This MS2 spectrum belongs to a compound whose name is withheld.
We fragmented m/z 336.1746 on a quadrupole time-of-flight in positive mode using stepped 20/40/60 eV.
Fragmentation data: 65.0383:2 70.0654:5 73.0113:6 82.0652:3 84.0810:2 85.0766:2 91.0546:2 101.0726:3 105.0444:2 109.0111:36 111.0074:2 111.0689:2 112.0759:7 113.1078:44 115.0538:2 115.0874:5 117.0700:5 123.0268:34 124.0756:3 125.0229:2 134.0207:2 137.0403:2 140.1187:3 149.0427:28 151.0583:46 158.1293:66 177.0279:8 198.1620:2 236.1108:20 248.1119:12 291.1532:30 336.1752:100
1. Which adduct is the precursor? [M+H]+
2. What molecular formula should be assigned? C17H25N3O2S
3. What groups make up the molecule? amide; tertiary amine; thioether; benzene ring
4. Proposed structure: CCC(Sc1ccccc1)C(=O)N1CCCN(CC(N)=O)CC1
